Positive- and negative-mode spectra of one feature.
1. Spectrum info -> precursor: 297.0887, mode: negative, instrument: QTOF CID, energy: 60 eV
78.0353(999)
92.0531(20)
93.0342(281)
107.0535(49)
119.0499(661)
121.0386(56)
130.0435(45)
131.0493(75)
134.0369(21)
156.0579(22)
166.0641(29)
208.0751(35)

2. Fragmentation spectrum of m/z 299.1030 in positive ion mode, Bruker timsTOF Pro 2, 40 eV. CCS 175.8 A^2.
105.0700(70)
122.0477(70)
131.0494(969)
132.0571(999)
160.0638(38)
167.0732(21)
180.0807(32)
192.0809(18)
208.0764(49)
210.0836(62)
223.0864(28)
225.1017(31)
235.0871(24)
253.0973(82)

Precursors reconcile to 298.0960 from 297.0887 as [M-H]-; 298.0957 from 299.1030 as [M+H]+.
Determine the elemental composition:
C16H14N2O4
Which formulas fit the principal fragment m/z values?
from the [M-H]- precursor, 131.0493 C9H7O-, 121.0386 C6H5N2O-, 119.0499 C8H7O-, 93.0342 C6H5O-, 78.0353 C5H4N-
Top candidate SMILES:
N(C(=O)c1ccc(C(=O)O)nc1)C1COc2ccccc2C1
